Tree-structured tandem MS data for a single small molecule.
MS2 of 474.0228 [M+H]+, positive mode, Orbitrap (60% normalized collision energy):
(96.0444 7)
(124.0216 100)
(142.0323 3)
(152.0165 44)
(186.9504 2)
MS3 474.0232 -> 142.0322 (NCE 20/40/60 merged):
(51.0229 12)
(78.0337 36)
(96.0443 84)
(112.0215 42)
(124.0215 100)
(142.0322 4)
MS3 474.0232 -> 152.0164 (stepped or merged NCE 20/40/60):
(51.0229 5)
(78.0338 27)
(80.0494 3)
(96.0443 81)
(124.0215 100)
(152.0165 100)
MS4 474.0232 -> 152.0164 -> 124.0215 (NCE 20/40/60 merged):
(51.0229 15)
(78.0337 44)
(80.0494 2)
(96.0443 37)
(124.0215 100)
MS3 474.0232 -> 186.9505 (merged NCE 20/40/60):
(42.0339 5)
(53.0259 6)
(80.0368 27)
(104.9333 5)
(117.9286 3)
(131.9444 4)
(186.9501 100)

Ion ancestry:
C19H17BrN5O3S+ -(C12H11BrN4O2)-> C7H6NOS+ -(CO)-> C6H6NS+
C19H17BrN5O3S+ -(C14H13N3O2S)-> C5H4BrN2O+
formula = C19H16BrN5O3S
smiles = c1nn(C)c(C(=O)Oc2cccc(C=NNC(=O)CSc3ccccn3)c2)c1Br
